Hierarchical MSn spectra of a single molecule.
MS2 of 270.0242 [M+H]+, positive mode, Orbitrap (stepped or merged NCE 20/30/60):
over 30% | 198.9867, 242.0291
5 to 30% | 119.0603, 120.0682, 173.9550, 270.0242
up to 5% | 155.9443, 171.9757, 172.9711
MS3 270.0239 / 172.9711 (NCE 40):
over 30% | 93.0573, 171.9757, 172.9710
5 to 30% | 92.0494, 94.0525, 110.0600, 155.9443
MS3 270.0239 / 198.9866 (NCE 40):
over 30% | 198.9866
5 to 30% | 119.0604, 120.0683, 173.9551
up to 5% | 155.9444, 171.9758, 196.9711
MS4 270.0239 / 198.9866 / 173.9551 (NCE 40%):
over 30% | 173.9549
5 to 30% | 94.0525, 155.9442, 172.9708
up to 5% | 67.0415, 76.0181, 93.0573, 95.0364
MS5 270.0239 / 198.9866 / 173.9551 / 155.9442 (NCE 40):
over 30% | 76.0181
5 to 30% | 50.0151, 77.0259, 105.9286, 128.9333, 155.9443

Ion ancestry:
C10H13BrN3O+, minus C5H7NO gives C5H6BrN2+
C10H13BrN3O+, minus C3H5NO gives C7H8BrN2+
Q: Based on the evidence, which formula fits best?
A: C10H12BrN3O
Q: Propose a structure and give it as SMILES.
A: CC1C(=O)NCCN1c1ccc(Br)cn1
